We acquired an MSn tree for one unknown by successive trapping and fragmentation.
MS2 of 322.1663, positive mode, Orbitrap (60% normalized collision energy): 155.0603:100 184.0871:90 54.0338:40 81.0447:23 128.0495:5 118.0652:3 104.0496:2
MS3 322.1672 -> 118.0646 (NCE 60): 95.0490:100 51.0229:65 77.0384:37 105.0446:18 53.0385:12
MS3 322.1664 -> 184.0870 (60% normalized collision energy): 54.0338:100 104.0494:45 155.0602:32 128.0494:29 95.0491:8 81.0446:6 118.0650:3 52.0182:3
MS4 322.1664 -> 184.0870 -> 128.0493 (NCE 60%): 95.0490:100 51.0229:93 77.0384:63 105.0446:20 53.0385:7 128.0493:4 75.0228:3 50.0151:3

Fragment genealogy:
C18H20N5O+ -(C7H10N2O)-> C11H10N3+ -(C2H4N2)-> C9H6N+
Q: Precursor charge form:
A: [M+H]+
Q: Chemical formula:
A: C18H19N5O
Q: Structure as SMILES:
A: COC1(c2ccnn2C)CN(c2ccnc(-c3ccccc3)n2)C1
